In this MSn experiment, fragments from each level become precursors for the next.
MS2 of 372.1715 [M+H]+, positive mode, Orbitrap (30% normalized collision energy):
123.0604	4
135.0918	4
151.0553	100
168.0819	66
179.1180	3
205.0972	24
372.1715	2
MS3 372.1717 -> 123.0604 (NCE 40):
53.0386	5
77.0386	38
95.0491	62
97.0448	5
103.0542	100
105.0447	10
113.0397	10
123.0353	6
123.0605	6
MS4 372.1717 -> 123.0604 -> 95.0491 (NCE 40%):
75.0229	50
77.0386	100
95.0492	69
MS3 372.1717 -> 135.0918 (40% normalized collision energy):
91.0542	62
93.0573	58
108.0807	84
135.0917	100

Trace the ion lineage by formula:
C20H23FN3O3+ -(C12H15N3O3)-> C8H8F+
C20H23FN3O3+ -(C12H12FNO3)-> C8H11N2+
Formula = C20H22FN3O3
Smiles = CC(=O)Nc1c(C)cc(NC(=O)NC2COc3ccc(F)cc3C2)cc1C
Name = N-(4-{[(6-fluoro-3,4-dihydro-2H-1-benzopyran-3-yl)carbamoyl]amino}-2,6-dimethylphenyl)acetamide
